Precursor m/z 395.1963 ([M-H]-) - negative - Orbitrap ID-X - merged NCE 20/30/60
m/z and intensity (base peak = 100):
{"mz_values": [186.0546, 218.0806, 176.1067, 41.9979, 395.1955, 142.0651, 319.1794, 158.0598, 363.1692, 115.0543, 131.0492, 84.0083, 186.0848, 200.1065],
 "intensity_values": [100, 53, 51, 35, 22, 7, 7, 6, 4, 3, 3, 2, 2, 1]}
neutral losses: CH4O (methanol) to 363.1692
formula: C23H28N2O4
smiles: COC(=O)CNC(=O)C(Cc1ccccc1)NC(=O)c1ccc(C(C)(C)C)cc1
